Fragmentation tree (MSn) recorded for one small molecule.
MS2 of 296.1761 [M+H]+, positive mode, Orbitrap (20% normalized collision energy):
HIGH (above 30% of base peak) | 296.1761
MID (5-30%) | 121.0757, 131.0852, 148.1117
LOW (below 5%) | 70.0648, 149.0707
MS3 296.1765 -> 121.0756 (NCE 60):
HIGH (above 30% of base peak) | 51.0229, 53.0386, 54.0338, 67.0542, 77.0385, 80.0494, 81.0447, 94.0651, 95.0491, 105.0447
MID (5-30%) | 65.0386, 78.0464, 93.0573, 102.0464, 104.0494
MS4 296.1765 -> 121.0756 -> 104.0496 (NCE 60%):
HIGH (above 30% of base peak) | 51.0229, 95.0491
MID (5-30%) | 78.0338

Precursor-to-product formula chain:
C18H22N3O+ -(C11H13NO)-> C7H9N2+ -(H3N)-> C7H6N+
Q: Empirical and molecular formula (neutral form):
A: C18H21N3O
Q: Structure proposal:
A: O=C(C1CCc2[nH]ncc2C1)N1CCCC1c1ccccc1
